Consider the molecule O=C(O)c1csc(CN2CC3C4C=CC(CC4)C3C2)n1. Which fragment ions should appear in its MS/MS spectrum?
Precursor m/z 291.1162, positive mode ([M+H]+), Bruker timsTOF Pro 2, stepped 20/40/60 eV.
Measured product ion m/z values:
# high [over 30%]
162.1285 [C11H16N+],291.1169 [C15H19N2O2S+]
# mid [5 to 30%]
91.0546 [C7H7+],119.0860 [C9H11+]
# low [up to 5%]
82.0662 [C5H8N+],105.0703 [C8H9+]
Collision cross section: 164.0
